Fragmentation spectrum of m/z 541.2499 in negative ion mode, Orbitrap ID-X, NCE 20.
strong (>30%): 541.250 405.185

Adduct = [M+Cl]-
Formula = C27H42N2O5S
Class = Epothilones and analogues
Name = Ixabepilone
Smiles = CC(=Cc1csc(C)n1)C1CC2OC2(C)CCCC(C)C(O)C(C)C(=O)C(C)(C)C(O)CC(=O)N1
